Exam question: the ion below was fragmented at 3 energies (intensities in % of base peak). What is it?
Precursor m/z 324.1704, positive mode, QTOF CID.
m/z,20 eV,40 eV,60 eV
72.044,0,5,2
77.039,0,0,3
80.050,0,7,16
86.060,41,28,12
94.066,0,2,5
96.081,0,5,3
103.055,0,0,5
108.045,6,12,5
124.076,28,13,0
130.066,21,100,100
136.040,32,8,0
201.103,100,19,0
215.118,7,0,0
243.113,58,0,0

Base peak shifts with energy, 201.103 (C12H13N2O+) first, then 130.066 (C9H8N+) at the top of the ramp.
Q: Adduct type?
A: [M+H]+
Q: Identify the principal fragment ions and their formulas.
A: 243.113 C14H15N2O2+, 201.103 C12H13N2O+, 130.066 C9H8N+, 124.076 C7H10NO+, 108.045 C6H6NO+, 86.060 C4H8NO+, 80.050 C5H6N+
Q: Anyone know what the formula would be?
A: C19H21N3O2
Q: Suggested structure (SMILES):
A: Cn1cccc1C1COCCN1C(=O)Cc1c[nH]c2ccccc12
